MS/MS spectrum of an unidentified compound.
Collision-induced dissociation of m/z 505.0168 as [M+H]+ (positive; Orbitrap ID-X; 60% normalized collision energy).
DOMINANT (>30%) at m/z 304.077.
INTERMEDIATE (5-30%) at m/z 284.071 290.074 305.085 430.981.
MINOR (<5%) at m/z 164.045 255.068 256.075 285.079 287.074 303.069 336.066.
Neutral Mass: 504.0106
Formula: C17H15F2IN4O4
Class: Organoheterocyclic compounds > Pyridopyrimidines > Pyrido2,3-dpyrimidines
Smiles: Cn1c(=O)c(F)c(Nc2ccc(I)cc2F)c2c(=O)n(CC(O)CO)cnc21
